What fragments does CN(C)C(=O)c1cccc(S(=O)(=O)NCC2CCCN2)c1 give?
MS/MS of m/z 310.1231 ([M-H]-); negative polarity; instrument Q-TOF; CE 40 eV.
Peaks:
63.962; 3.2 "O2S-" / 64.971; 7.9 "HO2S-" / 148.077; 88.8 "C9H10NO-" / 163.052; 2.7 / 163.088; 14.4 / 164.071; 3.3 / 175.087; 3.5 / 212.038; 100.0 "C9H10NO3S-" / 227.048; 23.5 "C9H11N2O3S-" / 227.057; 5.0 / 308.107; 2.8 / 310.123; 17.0 "C14H20N3O3S-"
CCS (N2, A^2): 176.8
